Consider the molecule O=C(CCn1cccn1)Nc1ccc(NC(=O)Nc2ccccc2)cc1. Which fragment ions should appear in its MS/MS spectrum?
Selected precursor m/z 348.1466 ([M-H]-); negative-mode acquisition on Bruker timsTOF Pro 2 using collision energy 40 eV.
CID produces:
67.0313:100[C3H3N2-] 92.0506:36[C6H6N-] 161.0707:19[C9H9N2O-] 133.0407:19[C7H5N2O-] 229.1090:18[C12H13N4O-] 255.0886:5[C13H11N4O2-] 121.0409:3[C6H5N2O-]
CCS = 194.1
